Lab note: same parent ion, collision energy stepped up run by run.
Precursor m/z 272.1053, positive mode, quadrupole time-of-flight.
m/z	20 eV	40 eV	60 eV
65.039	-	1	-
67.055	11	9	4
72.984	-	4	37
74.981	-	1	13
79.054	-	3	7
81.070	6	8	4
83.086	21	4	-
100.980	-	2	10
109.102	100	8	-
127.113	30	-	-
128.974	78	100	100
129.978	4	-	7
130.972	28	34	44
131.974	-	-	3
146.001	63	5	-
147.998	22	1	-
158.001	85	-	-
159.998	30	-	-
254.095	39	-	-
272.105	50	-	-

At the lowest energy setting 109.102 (C8H13+) is the base peak; at the highest, 128.974 (C5H2ClO2+) is.
Q: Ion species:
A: [M+H]+
Q: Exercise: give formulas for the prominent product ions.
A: 254.095 C13H17ClNO2+; 158.001 C6H5ClNO2+; 146.001 C5H5ClNO2+; 128.974 C5H2ClO2+; 127.113 C8H15O+; 109.102 C8H13+; 100.980 C4H2ClO+; 83.086 C6H11+
Q: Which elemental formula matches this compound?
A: C13H18ClNO3
Q: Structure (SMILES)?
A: CC(C)C1OCCC1CNC(=O)c1ccc(Cl)o1
